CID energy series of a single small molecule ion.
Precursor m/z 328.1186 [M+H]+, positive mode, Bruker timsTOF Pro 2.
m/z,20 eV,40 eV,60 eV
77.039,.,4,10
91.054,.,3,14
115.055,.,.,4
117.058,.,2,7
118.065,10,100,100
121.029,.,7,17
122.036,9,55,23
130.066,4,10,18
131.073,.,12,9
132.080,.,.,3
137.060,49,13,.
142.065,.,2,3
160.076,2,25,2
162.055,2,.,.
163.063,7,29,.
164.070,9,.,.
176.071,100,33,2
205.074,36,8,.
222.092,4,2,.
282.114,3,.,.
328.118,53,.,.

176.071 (C10H10NO2+) dominates at low energy and 118.065 (C8H8N+) at high energy.
FRAGMENTS: 205.074 C11H11NO3+, 176.071 C10H10NO2+, 163.063 C9H9NO2+, 160.076 C10H10NO+, 137.060 C8H9O2+, 131.073 C9H9N+, 130.066 C9H8N+, 122.036 C7H6O2+
FORMULA: C18H17NO5
SMILES: COc1ccccc1OCC(=O)N1CC(C(=O)O)c2ccccc21
